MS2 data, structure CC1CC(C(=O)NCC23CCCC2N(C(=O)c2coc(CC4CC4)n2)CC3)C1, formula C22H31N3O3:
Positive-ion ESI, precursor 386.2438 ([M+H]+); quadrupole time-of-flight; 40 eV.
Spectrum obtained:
150.0559 [100%] = C8H8NO2+ | 167.0825 [47%] = C8H11N2O2+ | 179.0825 [43%] = C9H11N2O2+ | 290.1877 [38%] = C16H24N3O2+ | 107.0860 [22%] = C8H11+ | 273.1616 [22%] = C16H21N2O2+ | 124.1130 [12%] = C8H14N+ | 79.0547 [9%] = C6H7+ | 261.1612 [7%] = C15H21N2O2+ | 95.0864 [6%] = C7H11+ | 97.0652 [6%] = C6H9O+ | 168.0665 [5%]
